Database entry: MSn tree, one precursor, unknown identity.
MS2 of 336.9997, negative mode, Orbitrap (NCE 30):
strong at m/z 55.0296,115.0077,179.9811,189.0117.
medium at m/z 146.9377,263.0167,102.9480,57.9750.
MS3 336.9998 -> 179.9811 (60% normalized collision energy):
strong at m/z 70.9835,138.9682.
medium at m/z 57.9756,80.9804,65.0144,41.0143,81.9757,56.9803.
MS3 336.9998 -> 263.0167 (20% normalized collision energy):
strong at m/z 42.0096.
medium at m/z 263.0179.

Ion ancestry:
C11H9N6OS3- -(C4H5N4OS)-> C7H4N2S2-
{"adduct": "[M-H]-", "formula": "C11H10N6OS3", "smiles": "Cn1nnnc1SCC(=O)Nc1nc(-c2cccs2)cs1"}
